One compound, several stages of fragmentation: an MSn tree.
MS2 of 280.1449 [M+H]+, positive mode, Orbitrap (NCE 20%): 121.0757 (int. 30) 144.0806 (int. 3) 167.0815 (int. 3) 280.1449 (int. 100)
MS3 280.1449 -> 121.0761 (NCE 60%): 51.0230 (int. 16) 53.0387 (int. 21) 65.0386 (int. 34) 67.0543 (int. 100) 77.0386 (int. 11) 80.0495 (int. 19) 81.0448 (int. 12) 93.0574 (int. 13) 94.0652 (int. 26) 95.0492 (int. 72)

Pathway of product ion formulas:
C17H18N3O+ -(C10H9NO)-> C7H9N2+
formula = C17H17N3O
smiles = Cn1cc(C(=O)C2CCc3nc[nH]c3C2)c2ccccc21
name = Ramosetron
